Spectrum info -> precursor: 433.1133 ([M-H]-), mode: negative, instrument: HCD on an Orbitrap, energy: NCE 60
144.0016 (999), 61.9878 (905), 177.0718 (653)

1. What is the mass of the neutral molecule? 434.1209
2. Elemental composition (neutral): C22H21ClF2N2O3
3. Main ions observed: 177.0718 C11H10FO-; 144.0016 C6H4ClFN-
4. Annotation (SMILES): O=C1C(NC(=O)C2(c3ccc(F)cc3)CCOCC2)CCN1c1ccc(Cl)c(F)c1
